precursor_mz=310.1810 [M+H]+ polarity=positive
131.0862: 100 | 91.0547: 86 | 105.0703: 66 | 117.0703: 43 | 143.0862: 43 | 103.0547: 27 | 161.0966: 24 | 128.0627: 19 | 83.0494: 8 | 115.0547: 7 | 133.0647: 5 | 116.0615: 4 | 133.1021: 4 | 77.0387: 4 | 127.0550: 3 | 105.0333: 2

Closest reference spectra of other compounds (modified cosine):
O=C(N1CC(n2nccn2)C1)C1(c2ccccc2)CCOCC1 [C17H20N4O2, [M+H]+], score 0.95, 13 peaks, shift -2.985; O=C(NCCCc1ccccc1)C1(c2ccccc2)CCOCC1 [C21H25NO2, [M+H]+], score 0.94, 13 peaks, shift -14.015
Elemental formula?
C20H23NO2
Parent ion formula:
C20H24NO2+
Determine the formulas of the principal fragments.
161.0966 C11H13O+; 143.0862 C11H11+; 131.0862 C10H11+; 128.0627 C10H8+; 117.0703 C9H9+; 105.0703 C8H9+; 103.0547 C8H7+; 91.0547 C7H7+
Annotated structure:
c1ccccc1C1(C(=O)NCCc2ccccc2)CCOCC1
Instrument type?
Bruker timsTOF Pro 2
Which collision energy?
40 eV
CCS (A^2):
167.0
